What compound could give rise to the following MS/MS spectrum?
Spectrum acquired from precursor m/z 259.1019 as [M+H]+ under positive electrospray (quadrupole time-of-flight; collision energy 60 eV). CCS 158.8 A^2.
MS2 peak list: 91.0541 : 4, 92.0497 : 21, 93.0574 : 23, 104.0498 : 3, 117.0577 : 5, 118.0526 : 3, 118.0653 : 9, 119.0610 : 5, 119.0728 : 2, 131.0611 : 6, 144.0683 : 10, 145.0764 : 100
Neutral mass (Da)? 258.0939
Elemental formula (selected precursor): C13H15N4S+
Main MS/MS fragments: 145.0764 C9H9N2+; 144.0683 C9H8N2+; 131.0611 C8H7N2+; 119.0610 C7H7N2+; 118.0526 C7H6N2+
Give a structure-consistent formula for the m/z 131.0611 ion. C8H7N2+
Product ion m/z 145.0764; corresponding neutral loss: C4H6N2S
Neutral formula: C13H14N4S
Rings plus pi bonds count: 9
Can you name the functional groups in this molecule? aniline nitrogen, pyridine, imidazole, thiazole
Enter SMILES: Cc1cnc(NCc2cnc3c(C)cccn23)s1
What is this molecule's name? 5-methyl-N-({8-methylimidazo[1,2-a]pyridin-3-yl}methyl)-1,3-thiazol-2-amine
